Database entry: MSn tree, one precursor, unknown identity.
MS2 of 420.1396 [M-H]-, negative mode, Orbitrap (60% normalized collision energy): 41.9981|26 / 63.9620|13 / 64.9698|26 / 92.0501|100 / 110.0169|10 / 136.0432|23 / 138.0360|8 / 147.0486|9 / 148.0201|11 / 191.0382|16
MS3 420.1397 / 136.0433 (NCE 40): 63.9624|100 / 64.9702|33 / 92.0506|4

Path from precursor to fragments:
C20H23FN3O4S-, minus C16H13FN2O2 gives C4H10NO2S-
Molecular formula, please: C20H24FN3O4S
What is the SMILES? CCN(CC)S(=O)(=O)c1cc(C(=O)NC(C)C(=O)Nc2ccccc2)ccc1F
